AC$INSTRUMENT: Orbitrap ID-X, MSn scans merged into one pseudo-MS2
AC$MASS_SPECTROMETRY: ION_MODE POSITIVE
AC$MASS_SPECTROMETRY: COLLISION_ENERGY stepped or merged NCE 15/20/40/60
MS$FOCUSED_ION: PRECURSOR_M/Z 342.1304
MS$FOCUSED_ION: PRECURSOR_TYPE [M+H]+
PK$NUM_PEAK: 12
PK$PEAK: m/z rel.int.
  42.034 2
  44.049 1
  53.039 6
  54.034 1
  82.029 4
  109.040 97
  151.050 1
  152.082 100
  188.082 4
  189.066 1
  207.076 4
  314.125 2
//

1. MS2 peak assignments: 152.082 C7H10N3O+; 109.040 C5H5N2O+
2. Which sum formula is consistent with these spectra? C15H15N7O3
3. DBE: 12
4. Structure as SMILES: Cn1cc(C(=O)NCCn2cc(-c3ccc(C(=O)O)cn3)nn2)cn1
